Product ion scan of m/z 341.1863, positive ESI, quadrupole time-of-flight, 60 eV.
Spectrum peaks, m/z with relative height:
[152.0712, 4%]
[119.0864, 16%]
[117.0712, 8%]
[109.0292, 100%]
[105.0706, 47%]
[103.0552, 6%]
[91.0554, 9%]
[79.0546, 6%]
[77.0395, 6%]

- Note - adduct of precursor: [M+H]+
- What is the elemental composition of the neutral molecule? C20H24N2O3
- Molecule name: 1-[4-(5-methylfuran-2-carbonyl)piperazin-1-yl]-3-(2-methylphenyl)propan-1-one
- Connectivity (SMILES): Cc1ccc(C(=O)N2CCN(C(=O)CCc3ccccc3C)CC2)o1
